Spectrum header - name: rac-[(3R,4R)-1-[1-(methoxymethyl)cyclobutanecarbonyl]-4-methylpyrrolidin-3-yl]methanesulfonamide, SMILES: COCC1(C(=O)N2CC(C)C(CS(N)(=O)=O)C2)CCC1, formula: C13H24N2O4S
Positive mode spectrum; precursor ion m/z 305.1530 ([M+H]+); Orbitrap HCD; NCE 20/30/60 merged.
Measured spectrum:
[41.0385 | 4 C3H5+; 45.0334 | 17 C2H5O+; 65.0383 | 5 C5H5+; 67.0540 | 100 C5H7+; 69.0697 | 5 C5H9+; 79.0539 | 3 C6H7+; 81.0696 | 5 C6H9+; 95.0490 | 8 C6H7O+; 99.0804 | 84 C6H11O+; 127.0753 | 4 C7H11O2+; 162.0583 | 3 C6H12NO2S+; 179.0851 | 7 C6H15N2O2S+; 205.0643 | 3 C7H13N2O3S+; 223.0750 | 3 C7H15N2O4S+; 273.1271 | 7 C12H21N2O3S+; 305.1533 | 50 C13H25N2O4S+]
